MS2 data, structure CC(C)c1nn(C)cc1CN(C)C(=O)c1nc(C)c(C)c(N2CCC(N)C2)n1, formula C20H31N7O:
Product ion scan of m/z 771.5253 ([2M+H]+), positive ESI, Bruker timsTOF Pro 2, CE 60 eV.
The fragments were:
strong (>30%): 137.108 [C8H13N2+]
medium (5-30%): 109.078 [C6H9N2+] 248.150 [C12H18N5O+]
